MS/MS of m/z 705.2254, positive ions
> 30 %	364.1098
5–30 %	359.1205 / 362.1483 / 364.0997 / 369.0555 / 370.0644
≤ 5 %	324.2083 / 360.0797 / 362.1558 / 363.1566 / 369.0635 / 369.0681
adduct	[2M+Na]+
formula	C18H16FN3O3
instrument	Bruker timsTOF Pro 2
collision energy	20 eV
ccs	268.9
